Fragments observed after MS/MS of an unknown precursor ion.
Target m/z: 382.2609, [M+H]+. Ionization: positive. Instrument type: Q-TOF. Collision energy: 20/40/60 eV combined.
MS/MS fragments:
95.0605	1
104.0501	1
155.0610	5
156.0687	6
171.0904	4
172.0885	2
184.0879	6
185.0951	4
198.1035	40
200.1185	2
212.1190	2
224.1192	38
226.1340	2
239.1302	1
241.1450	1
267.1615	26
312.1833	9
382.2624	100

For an [M+H]+ ion, the uncharged species has mass 382.2609 - 1.0073 = 381.2536 Da.
10 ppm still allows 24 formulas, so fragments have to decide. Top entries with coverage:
C22H31N5O +2.0 ppm, 97%
C14H35N7O3S +3.7 ppm, 32%
C21H35NO5 +5.5 ppm, 28%
C19H37F2NO2S +6.1 ppm, 27%
The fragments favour C22H31N5O (+2.0 ppm; RDBE 10).
Explained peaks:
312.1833 C17H22N5O+, loss of C5H10
267.1615 C16H19N4+, loss of C6H13NO
224.1192 C14H14N3+, loss of C8H18N2O
198.1035 C12H12N3+, loss of C10H20N2O
184.0879 C11H10N3+, loss of C11H22N2O
156.0687 C10H8N2+, loss of C12H24N3O
155.0610 C10H7N2+, loss of C12H25N3O
Verdict: CCC(C)(C)NC(=O)C(C)N1CCN(c2ccnc(-c3ccccc3)n2)CC1 (formula C22H31N5O).
